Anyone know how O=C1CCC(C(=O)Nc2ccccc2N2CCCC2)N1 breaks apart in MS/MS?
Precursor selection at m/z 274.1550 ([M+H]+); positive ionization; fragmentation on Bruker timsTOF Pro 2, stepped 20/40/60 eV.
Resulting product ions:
strong (>30%): 84.045 [C4H6NO+] 163.123 [C10H15N2+] 274.155 [C15H20N3O2+]
medium (5-30%): 119.061 [C7H7N2+] 121.076 [C7H9N2+] 161.107 [C10H13N2+] 173.108 [C11H13N2+] 256.145 [C15H18N3O+]
CCS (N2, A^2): 165.1
